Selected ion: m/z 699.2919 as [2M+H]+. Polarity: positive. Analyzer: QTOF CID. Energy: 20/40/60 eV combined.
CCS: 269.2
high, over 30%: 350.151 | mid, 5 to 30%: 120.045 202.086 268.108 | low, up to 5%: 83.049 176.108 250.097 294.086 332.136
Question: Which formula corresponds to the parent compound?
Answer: C20H19N3O3
Question: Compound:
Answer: N-(2-methyl-1,3-benzoxazol-5-yl)-4-(2-methylcyclopropaneamido)benzamide
Question: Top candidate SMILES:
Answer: Cc1nc2cc(NC(=O)c3ccc(NC(=O)C4CC4C)cc3)ccc2o1
